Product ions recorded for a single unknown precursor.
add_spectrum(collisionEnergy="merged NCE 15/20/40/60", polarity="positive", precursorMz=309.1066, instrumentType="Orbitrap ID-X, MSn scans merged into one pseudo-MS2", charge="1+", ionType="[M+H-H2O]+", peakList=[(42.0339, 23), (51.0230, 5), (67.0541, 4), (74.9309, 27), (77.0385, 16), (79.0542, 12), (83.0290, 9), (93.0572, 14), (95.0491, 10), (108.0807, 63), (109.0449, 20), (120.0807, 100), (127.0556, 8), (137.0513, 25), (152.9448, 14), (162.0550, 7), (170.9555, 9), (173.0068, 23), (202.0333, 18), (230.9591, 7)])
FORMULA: C15H19FN2O3S
SMILES: Cc1cc(S(=O)(=O)NCCC(O)c2cccn2C)ccc1F
